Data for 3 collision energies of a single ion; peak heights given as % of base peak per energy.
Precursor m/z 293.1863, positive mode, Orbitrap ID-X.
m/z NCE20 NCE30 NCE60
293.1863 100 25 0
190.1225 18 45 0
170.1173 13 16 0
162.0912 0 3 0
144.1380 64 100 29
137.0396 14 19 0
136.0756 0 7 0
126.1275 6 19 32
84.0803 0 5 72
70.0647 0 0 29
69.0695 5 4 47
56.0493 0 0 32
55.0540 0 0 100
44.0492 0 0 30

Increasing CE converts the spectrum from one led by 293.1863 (C16H25N2O3+) to one led by 55.0540 (C4H7+).
Q: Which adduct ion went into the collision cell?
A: [M+H]+
Q: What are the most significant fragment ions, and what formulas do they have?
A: 170.1173 C9H16NO2+, 144.1380 C8H18NO+, 126.1275 C8H16N+, 84.0803 C5H10N+, 70.0647 C4H8N+, 69.0695 C5H9+, 56.0493 C3H6N+, 55.0540 C4H7+
Q: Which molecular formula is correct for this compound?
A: C16H24N2O3
Q: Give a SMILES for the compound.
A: CCC1(CO)CCN(C(=O)Nc2cccc(OC)c2)CC1
